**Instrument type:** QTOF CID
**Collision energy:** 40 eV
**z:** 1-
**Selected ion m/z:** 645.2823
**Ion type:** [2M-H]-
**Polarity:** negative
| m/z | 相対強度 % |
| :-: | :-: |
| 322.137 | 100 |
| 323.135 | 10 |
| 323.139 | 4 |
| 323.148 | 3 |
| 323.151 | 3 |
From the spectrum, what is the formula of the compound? C16H19F2N3O2
Q: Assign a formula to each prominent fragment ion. 322.137 C16H18F2N3O2-
Total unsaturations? 8
Detected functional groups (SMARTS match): amide; alcohol; benzene ring; imidazole; aryl fluoride
What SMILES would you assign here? O=C(NCc1nc2c(F)c(F)ccc2[nH]1)C(O)C1CCCCC1
Structure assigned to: 2-cyclohexyl-N-[(4,5-difluoro-1H-1,3-benzodiazol-2-yl)methyl]-2-hydroxyacetamide
